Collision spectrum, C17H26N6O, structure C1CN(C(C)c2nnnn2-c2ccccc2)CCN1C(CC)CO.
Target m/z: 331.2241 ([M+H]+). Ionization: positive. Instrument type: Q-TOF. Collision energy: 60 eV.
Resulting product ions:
- > 30 %: 84.081 [C5H10N+],97.076 [C5H9N2+],112.100 [C6H12N2+],128.107 [C7H14NO+]
- 5–30 %: 70.065 [C4H8N+],72.081 [C4H10N+],77.039 [C6H5+],83.060 [C4H7N2+],84.068 [C4H8N2+],125.107 [C7H13N2+],139.123 [C8H15N2+],185.166 [C10H21N2O+]
